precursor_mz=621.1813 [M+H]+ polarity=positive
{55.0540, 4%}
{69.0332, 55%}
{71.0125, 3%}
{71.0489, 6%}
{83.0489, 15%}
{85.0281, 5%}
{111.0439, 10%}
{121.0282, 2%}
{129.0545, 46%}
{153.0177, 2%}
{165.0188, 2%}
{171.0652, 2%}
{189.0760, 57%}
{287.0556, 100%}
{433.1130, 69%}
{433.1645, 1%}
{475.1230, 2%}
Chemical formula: C29H32O15. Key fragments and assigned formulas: 433.1130 C21H21O10+, 287.0556 C15H11O6+, 189.0760 C8H13O5+. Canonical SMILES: CC(=O)OC1C(C)OC(Oc2c(-c3ccc(O)cc3)oc3cc(OC4OC(C)C(O)C(O)C4O)cc(O)c3c2=O)C(O)C1O. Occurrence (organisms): Epimedium sutchuenense, Dryopteris crassirhizoma. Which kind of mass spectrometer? Orbitrap ID-X. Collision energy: stepped or merged NCE 15/20/60.
